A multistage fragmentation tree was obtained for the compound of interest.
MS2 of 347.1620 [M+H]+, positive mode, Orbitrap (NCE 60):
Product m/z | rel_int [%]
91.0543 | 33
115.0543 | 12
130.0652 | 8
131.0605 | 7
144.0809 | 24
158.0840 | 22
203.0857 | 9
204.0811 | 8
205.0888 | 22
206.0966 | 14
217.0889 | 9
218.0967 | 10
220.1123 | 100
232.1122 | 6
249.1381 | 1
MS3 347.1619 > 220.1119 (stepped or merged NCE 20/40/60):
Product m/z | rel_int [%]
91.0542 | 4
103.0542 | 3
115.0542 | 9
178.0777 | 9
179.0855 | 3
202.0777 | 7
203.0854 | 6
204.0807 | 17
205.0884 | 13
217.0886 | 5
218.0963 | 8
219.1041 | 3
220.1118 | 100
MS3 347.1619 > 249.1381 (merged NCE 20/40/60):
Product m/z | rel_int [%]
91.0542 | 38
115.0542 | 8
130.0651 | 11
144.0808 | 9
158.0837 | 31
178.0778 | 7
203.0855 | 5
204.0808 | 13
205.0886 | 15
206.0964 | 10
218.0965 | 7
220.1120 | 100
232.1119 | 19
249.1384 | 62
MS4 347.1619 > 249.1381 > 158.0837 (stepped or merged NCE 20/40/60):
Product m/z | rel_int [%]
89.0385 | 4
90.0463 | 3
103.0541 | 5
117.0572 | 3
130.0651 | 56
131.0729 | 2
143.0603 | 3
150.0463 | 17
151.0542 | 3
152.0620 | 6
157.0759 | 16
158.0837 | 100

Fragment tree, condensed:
C19H19N6O+ -(C2H2N4O)-> C17H17N2+ -(C7H7)-> C10H10N2+
1. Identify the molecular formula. C19H18N6O
2. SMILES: O=C(NCCc1c[nH]c2ccccc12)C(c1ccccc1)n1cnnn1
3. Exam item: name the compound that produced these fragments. EiM08-18158
